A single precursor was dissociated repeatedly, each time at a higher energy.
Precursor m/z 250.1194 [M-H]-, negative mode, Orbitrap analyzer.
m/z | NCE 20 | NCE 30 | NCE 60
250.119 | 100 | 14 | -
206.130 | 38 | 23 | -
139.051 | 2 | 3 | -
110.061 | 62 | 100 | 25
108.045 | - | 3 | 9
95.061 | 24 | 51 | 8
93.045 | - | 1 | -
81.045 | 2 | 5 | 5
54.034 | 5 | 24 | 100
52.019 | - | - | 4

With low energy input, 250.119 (C12H16N3O3-) is the prominent product ion; with high energy input, 54.034 (C3H4N-) is.
formula	C12H17N3O3
smiles	Cc1cc(C(=O)N2CCCCC2C(=O)O)n(C)n1
